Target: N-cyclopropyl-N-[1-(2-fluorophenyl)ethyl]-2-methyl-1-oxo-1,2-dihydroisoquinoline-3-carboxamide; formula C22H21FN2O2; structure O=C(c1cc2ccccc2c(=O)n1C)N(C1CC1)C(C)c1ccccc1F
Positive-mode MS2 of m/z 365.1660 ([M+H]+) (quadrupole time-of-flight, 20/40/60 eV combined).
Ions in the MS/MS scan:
+++ (above 30% of base peak): 365.1676. ++ (5-30%): 158.0605,243.1134,159.0680,171.0562,173.0839,187.0994,89.0393,160.0758,211.0873,144.0450. + (below 5%): 103.0549,130.0660,186.0556,186.0915,227.0822,182.0606,116.0525,184.0745.
